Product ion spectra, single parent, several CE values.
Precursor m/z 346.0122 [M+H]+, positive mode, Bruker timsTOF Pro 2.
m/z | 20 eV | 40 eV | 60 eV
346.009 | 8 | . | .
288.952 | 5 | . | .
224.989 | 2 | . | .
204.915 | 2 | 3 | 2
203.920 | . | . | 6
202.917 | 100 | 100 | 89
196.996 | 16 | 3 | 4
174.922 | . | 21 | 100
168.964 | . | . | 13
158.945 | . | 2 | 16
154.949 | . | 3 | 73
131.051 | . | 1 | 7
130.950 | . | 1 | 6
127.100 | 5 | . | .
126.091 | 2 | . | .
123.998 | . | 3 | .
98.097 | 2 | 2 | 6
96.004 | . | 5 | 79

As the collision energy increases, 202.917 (C6H4BrOS+) gives way to 174.922 (C5H4BrS+) as the dominant ion.
Q: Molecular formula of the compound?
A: C13H16BrNO3S
Q: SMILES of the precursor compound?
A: CC(C)(C(=O)NC1CC1)S(=O)(=O)c1ccc(Br)cc1
